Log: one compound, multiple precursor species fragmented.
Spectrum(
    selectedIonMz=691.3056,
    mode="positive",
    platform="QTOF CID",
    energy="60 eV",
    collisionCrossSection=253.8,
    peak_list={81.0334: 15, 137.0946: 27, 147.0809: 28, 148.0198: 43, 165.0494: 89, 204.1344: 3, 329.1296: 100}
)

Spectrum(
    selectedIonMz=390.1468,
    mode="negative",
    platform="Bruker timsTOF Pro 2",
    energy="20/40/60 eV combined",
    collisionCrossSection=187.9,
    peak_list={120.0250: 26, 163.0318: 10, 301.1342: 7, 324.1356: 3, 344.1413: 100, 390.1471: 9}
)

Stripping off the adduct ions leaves 345.1492 from 691.3056 as [2M+H]+, 345.1486 from 390.1468 as [M+HCOO]-.
formula: C18H20FN3O3
fragments: from the [M+HCOO]- precursor, 344.1413 C18H19FN3O3-; 301.1342 C17H18FN2O2-; 163.0318 C8H4FN2O-; 120.0250 C7H3FN-
smiles: N#Cc1c(F)cccc1C(=O)N1CCC(C2OCCC2C(N)=O)CC1
